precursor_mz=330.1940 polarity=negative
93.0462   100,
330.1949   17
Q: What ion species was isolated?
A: [M-H]-
Q: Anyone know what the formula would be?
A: C17H25N5O2
Q: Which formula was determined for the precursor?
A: C17H24N5O2-
Q: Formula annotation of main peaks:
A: 93.0462 C5H5N2-
Q: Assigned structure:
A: O=C(NCCN1CCN(C(=O)C2CCC2)CC1)Nc1cccnc1
Q: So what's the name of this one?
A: 3-[2-(4-cyclobutanecarbonylpiperazin-1-yl)ethyl]-1-(pyridin-3-yl)urea
Q: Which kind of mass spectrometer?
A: Bruker timsTOF Pro 2
Q: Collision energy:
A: 20/40/60 eV combined
Q: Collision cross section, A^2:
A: 187.1
